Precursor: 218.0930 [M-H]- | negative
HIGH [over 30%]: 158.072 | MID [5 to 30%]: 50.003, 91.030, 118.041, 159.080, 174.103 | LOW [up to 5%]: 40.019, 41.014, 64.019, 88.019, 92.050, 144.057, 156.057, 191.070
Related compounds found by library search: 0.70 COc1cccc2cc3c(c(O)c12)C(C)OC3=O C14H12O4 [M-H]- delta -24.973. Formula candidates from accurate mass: C6H14ClN7 (+1.6 ppm), C11H13N3O2 (-2.3 ppm), C6H13F4N3O (+3.7 ppm). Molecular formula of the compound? C11H13N3O2. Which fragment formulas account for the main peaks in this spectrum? 174.103 C10H12N3-; 159.080 C9H9N3-; 158.072 C9H8N3-; 118.041 C6H4N3-. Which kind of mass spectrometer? Orbitrap ID-X. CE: NCE 60%.
